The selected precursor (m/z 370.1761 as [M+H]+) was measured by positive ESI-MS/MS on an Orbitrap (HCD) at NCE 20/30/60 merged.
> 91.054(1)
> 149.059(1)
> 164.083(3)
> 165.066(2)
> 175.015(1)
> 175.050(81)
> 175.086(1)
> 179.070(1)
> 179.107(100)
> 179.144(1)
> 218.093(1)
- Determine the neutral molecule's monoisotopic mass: 369.1689
- Which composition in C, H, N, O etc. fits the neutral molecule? C20H23N3O4
- Assigned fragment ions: 179.107 C11H15O2+; 175.050 C9H7N2O2+; 164.083 C10H12O2+
- Which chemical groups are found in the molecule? amide, methoxy, benzene ring, imidazole
- Translate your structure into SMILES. COc1cc(C)c(C(C)NC(=O)c2ccc3[nH]c(=O)n(C)c3c2)cc1OC
